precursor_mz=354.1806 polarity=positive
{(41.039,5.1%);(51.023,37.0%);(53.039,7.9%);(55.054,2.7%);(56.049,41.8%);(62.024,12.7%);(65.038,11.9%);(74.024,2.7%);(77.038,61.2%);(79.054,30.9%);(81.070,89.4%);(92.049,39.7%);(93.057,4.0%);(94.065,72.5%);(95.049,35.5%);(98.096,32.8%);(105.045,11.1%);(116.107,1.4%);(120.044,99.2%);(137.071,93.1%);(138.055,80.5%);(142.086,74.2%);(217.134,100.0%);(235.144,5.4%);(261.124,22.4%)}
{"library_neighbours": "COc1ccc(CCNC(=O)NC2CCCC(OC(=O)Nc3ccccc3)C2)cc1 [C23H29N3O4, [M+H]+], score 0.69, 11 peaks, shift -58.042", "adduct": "[M+H]+", "formula": "C20H23N3O3", "fragments": "217.134 C13H17N2O+, 138.055 C7H8NO2+, 137.071 C7H9N2O+, 120.044 C7H6NO+, 81.070 C6H9+", "smiles": "c1cccc(NC(=O)OC2CCCC(NC(=O)Nc3ccccc3)C2)c1", "instrument": "Orbitrap ID-X, MSn scans merged into one pseudo-MS2", "collision_energy": "NCE 15/20/40/60 merged"}
